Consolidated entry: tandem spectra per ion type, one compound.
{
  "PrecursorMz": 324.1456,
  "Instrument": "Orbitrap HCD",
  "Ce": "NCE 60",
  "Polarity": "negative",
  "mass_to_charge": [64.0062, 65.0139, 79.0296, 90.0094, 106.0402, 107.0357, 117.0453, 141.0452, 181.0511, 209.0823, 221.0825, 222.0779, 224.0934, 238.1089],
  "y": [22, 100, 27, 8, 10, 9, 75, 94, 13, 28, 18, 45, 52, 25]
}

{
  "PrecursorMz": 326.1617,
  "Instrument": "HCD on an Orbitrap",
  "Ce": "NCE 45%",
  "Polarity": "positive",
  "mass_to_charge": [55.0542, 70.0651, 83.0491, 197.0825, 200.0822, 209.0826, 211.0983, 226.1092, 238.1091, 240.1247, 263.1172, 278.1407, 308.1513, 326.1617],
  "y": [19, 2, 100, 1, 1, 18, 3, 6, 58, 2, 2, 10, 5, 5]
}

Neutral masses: 325.1529 from 324.1456 as [M-H]-; 325.1544 from 326.1617 as [M+H]+.
Which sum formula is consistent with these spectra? C17H19N5O2. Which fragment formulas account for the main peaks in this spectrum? from the [M+H]+ precursor, 278.1407 C16H16N5+, 238.1091 C13H12N5+, 209.0826 C12H9N4+, 83.0491 C5H7O+, 55.0542 C4H7+. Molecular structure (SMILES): Cc1nc(NCC2(O)CCOC2)c2cnn(-c3ccccc3)c2n1.
